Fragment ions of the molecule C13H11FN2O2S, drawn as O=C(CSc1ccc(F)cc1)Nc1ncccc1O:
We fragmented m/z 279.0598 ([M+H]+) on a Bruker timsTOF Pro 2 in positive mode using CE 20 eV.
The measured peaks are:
intense	111.056 [C5H7N2O+] 279.060 [C13H12FN2O2S+]
moderate	141.017 [C7H6FS+] 151.051 [C7H7N2O2+] 261.050 [C13H10FN2OS+]
faint	110.048 [C5H6N2O+] 134.048
